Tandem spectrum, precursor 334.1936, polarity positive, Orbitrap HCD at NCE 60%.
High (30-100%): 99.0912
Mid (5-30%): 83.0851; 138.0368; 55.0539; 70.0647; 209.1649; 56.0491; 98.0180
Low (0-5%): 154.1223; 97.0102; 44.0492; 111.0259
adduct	[M+H]+
precursor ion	C18H28N3OS+
formula	C18H27N3OS
smiles	O=C(CC1CCCC1)N1CCN(Cc2nc(C3CC3)cs2)CC1
